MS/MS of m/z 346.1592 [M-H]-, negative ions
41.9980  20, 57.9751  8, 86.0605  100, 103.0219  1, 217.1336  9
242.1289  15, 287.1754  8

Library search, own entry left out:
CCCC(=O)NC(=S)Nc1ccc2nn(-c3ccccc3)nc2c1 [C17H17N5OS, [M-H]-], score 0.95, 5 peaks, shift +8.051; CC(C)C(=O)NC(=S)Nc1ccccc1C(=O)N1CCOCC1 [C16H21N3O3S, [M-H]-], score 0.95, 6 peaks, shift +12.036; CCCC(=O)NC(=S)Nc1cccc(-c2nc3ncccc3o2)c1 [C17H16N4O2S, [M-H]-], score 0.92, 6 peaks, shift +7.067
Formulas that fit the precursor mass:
C18H25N3O2S (-0.8 ppm), C13H26ClN7S (+1.7 ppm), C13H25F4N3OS (+3.0 ppm), C20H26ClNO2 (+3.7 ppm), C13H20F3N7O (-4.8 ppm); 26 CHNOPSFCl formulas within 5 ppm
Which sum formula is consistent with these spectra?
C18H25N3O2S
Write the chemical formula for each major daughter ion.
217.1336 C13H17N2O-; 86.0605 C4H8NO-; 41.9980 CNO-
Structure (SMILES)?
CC(C)C(=O)NC(=S)Nc1ccc(C(=O)N2CCCCCC2)cc1
Instrument:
Orbitrap ID-X
CE:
60% (normalized)
